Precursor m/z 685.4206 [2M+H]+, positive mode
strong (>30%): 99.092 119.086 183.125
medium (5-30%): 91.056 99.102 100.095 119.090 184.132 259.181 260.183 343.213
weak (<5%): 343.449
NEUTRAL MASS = 342.2056
FORMULA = C19H26N4O2
SMILES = Cc1nc(CN2CCN(C(=O)CC(C)(C)c3ccccc3)CC2)no1
INSTRUMENT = Bruker timsTOF Pro 2
COLLISION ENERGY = 60 eV
CCS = 260.7
